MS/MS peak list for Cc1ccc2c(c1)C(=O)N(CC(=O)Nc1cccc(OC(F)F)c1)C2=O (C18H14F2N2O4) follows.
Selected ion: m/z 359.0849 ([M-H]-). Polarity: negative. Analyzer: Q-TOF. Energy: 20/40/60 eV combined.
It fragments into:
116.051:42[C8H6N-] 134.025:75[C7H4NO2-] 146.061:266[C9H8NO-] 160.041:591[C9H6NO2-] 173.048:48[C10H7NO2-] 174.056:305[C10H8NO2-] 359.085:999[C18H13F2N2O4-]
